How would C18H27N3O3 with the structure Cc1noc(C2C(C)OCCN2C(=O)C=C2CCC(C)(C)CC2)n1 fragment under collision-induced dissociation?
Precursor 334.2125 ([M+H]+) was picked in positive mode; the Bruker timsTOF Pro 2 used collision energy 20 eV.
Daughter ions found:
strong (>30%): 151.1127
medium (5-30%): 100.0764 123.1180 184.1090
weak (<5%): 334.2127
